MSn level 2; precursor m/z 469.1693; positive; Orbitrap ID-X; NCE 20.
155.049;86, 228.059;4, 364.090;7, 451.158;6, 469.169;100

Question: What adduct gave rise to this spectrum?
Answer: [M+H]+
Question: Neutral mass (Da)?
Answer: 468.1620
Question: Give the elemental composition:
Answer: C27H24N4O2S
Question: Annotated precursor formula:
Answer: C27H25N4O2S+
Question: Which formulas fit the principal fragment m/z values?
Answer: 451.158 C27H23N4OS+; 364.090 C23H14N3S+; 228.059 C12H10N3S+; 155.049 C11H7O+
Question: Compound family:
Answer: Naphthalenecarboxylic acids and derivatives
Question: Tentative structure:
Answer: O=C(Nc1ccccc1-c1cn2c(CN3CCC(O)C3)csc2n1)c1ccc2ccccc2c1
